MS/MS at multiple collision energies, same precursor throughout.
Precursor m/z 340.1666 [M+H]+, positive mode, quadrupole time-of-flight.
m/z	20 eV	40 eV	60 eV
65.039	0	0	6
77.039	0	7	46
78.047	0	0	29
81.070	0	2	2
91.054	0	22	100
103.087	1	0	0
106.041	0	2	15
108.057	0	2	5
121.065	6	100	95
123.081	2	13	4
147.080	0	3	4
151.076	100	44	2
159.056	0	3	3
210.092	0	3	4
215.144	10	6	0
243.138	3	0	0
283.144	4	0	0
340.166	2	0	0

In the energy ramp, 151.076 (C9H11O2+) starts as the base peak and 91.054 (C7H7+) ends as it.
1. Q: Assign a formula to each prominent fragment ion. 151.076 C9H11O2+; 123.081 C8H11O+; 121.065 C8H9O+; 91.054 C7H7+; 78.047 C6H6+; 77.039 C6H5+
2. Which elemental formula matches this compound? C19H21N3O3
3. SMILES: c1ccn2c(C)nc(C(=O)N(C)Cc3cc(OC)ccc3OC)c2c1
